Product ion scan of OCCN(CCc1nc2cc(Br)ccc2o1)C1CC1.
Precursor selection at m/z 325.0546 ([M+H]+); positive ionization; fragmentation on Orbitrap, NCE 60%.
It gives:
m/z 41.0385 intensité 3 | m/z 44.0494 intensité 4 | m/z 45.0334 intensité 11 |
m/z 56.0493 intensité 4 | m/z 58.0650 intensité 22 | m/z 70.0649 intensité 32 |
m/z 114.0912 intensité 100
